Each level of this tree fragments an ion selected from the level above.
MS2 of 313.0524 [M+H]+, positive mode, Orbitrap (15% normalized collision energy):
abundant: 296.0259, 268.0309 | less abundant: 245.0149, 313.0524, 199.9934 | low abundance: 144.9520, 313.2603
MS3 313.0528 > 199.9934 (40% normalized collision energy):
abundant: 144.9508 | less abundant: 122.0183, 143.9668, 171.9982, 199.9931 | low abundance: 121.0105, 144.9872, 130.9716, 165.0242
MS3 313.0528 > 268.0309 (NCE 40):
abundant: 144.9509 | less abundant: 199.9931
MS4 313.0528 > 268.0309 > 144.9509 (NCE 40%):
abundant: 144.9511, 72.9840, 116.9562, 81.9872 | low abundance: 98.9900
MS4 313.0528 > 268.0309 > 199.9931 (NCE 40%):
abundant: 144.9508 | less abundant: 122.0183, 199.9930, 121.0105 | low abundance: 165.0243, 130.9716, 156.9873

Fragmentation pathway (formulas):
C12H14ClN4O2S+ -(C4H7N3O)-> C8H7ClNOS+
C12H14ClN4O2S+ -(CH3NO)-> C11H11ClN3OS+ -(C6H9N3)-> C5H2ClOS+
C12H14ClN4O2S+ -(CH3NO)-> C11H11ClN3OS+ -(C3H4N2)-> C8H7ClNOS+
Formula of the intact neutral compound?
C12H13ClN4O2S
Structural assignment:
CC(Cn1cccn1)(NC(=O)c1cscc1Cl)C(N)=O
